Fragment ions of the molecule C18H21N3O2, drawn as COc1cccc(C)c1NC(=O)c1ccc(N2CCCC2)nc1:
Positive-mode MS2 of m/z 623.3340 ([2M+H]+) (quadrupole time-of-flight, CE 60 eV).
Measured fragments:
strong (>30%): 312.1713 [C18H22N3O2+]
medium (5-30%): 175.0874 [C10H11N2O+]
weak (<5%): 280.1467 [C17H18N3O+]
